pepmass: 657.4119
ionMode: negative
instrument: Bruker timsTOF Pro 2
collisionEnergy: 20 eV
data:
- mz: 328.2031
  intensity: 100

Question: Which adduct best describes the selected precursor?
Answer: [2M-H]-
Question: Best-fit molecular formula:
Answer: C19H27N3O2
Question: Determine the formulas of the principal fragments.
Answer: 328.2031 C19H26N3O2-
